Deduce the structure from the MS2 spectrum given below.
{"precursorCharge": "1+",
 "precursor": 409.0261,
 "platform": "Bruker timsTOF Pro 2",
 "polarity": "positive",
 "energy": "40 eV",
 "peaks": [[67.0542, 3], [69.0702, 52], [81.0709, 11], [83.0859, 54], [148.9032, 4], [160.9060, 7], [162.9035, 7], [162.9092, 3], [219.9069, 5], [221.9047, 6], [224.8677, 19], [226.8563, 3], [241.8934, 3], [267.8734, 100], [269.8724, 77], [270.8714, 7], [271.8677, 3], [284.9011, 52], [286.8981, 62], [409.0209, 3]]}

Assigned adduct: [M+H]+. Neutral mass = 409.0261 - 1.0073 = 408.0188 Da.
Elemental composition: C14H21BrN2O3S2, +2.8 ppm, RDBE 5.
Reading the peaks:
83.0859 C6H11+, loss of C8H11BrN2O3S2
81.0709 C6H9+, loss of C8H13BrN2O3S2
69.0702 C5H9+, loss of C9H13BrN2O3S2
67.0542 C5H7+, loss of C9H15BrN2O3S2
Compound: NS(=O)(=O)c1cc(C(=O)NCC2CCCCCCC2)sc1Br; Formula: C14H21BrN2O3S2
